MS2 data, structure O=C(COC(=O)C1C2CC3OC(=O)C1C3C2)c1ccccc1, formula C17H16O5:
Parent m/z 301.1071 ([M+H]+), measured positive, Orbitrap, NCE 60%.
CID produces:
intense, above 30% of base peak: 91.054 [C7H7+], 93.070 [C7H9+] | moderate, 5-30%: 95.049 [C6H7O+] | faint, below 5%: 53.038 [C4H5+], 77.038 [C6H5+], 183.065 [C9H11O4+]
